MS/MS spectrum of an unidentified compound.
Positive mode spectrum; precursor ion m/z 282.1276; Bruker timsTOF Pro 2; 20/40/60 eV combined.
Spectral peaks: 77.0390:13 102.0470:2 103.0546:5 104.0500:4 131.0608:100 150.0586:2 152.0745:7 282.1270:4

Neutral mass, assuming [M+H]+: 282.1276 - 1.0073 = 281.1203 Da.
Formula: C13H19N3O2S, +1.9 ppm, RDBE 6 (one of 20 candidates at 10 ppm).
Explained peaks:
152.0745 C5H14NO2S+, loss of C8H6N2
131.0608 C8H7N2+, loss of C5H13NO2S
77.0390 C6H5+, loss of C7H15N3O2S; phenyl
Substructure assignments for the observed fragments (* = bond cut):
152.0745 *N(CC)CCS(C)(=O)=O
131.0608 *Cc1ccc2cn[nH]c2c1
Confirmed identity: ethyl[(1H-indazol-6-yl)methyl](2-methanesulfonylethyl)amine, C13H19N3O2S, CCN(CCS(C)(=O)=O)Cc1ccc2cn[nH]c2c1
